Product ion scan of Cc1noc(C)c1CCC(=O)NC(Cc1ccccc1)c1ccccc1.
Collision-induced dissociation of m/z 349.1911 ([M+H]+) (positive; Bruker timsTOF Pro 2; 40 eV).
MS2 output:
m/z 181.102 [1.00]  179.087 [0.22]  178.079 [0.02]  169.098 [0.02]  166.079 [0.88]  165.071 [0.36]  153.072 [0.10]  152.069 [0.03]  141.071 [0.03]  110.061 [0.11]  106.066 [0.03]  103.055 [0.42]  77.040 [0.02]
Ion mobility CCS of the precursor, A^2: 182.9
